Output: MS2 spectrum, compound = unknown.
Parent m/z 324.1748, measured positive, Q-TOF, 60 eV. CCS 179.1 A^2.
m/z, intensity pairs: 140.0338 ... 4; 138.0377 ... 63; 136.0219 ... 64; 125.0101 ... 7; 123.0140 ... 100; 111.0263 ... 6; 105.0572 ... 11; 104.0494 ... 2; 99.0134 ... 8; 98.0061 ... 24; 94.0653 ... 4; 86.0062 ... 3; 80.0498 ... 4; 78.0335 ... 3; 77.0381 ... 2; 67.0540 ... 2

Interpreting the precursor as [M+H]+ gives M = 324.1748 - 1.0073, i.e. 323.1675 Da.
10 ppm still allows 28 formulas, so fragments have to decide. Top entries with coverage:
C16H25N3O2S +2.4 ppm, 96%
C18H23F2NO2 -6.7 ppm, 75%
C11H23F2N7S -8.8 ppm, 78%
C14H24F3N3S +10.0 ppm, 78%
Formula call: C16H25N3O2S | +2.4 ppm | RDBE 6
Fragment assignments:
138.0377 C7H8NS+, loss of C9H18N2O2
136.0219 C7H6NS+, loss of C9H20N2O2
123.0140 C6H5NS+, loss of C10H21N2O2
105.0572 C7H7N+, loss of C9H19N2O2S
99.0134 C4H5NS+, loss of C12H21N2O2
98.0061 C4H4NS+, loss of C12H22N2O2
94.0653 C6H8N+, loss of C10H18N2O2S
Substructure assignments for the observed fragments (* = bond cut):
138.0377 *C(c1nccs1)C1CC1
136.0219 *C(c1nccs1)C1CC1
99.0134 *C(*)c1nccs1
98.0061 *C(*)c1nccs1
ID: CC(C)C1OCCC1CNC(=O)NC(c1nccs1)C1CC1  FORMULA: C16H25N3O2S
WARNING: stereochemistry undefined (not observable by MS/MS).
